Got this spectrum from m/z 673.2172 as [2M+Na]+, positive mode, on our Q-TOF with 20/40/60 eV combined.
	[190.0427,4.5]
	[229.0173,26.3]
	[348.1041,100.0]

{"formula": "C19H19NO2S", "fragments": "229.0173 C10H8NNaO2S+, 190.0427 C9H11NaOS+", "groups": "benzene ring", "smiles": "Cc1cc(C)cc(CS(=O)Cc2coc(-c3ccccc3)n2)c1"}
